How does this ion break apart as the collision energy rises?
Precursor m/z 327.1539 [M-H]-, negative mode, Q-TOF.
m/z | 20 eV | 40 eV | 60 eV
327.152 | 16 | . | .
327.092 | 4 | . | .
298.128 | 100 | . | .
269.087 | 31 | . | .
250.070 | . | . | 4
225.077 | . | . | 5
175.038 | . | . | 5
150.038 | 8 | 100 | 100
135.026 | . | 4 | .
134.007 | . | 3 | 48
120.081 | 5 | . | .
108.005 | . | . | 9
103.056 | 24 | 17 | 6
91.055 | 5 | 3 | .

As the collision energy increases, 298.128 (C18H20NOS-) gives way to 150.038 (C8H8NS-) as the dominant ion.
Question: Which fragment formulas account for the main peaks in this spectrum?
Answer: 298.128 C18H20NOS-, 269.087 C16H15NOS-, 150.038 C8H8NS-, 103.056 C8H7-
Question: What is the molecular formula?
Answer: C19H24N2OS
Question: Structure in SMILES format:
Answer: CCSc1ccc(C(C)NC(=O)C(CN)c2ccccc2)cc1
